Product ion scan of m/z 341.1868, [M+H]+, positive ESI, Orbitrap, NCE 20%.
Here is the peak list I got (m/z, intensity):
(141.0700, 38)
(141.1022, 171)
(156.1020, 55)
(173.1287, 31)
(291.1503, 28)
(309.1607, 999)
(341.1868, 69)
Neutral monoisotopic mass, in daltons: 340.1787. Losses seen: CH4O (methanol) to 309.1607. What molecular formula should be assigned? C20H24N2O3. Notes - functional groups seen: amide, methoxy, carbamate, benzene ring, piperidine. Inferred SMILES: COC(=O)N1CCC(CNC(=O)Cc2cccc3ccccc23)CC1.
